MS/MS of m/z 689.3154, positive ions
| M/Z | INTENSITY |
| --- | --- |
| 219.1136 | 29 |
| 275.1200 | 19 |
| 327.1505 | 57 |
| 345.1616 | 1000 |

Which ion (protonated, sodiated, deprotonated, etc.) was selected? [2M+H]+. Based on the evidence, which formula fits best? C19H21FN2O3. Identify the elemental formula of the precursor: C38H43F2N4O6+. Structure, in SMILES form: COc1cc(C(=O)Nc2cc(NC(=O)C(C)C)ccc2C)ccc1F. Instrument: Bruker timsTOF Pro 2. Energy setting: 40 eV. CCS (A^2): 250.2.
